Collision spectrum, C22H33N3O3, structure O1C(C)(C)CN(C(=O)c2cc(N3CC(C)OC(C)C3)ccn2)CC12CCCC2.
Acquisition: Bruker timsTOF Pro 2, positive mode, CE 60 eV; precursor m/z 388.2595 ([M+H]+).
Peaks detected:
# m/z (Th);abundance (%);Annotation
79.0546;9;C6H7+
81.0704;6;C6H9+
106.0655;6;C7H8N+
119.0606;9;C7H7N2+
133.0765;13;C8H9N2+
147.0920;5;C9H11N2+
191.1182;100;C11H15N2O+
209.1290;8;
CCS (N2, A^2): 200.4
